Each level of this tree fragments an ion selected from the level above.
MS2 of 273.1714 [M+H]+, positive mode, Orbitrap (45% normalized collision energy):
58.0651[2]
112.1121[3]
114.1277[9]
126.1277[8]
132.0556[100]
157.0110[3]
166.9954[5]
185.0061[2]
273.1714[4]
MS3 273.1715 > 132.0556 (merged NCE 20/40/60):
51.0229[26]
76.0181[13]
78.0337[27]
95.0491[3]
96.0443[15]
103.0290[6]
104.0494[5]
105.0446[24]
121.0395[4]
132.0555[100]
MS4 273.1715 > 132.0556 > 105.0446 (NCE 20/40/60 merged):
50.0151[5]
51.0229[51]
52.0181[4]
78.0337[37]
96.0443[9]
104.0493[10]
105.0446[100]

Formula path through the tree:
C15H21N4O+ -(C8H15NO)-> C7H6N3+ -(CHN)-> C6H5N2+
{"formula": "C15H20N4O", "smiles": "c12ncccc1cnn2CC(=O)N1CCCCCCC1"}
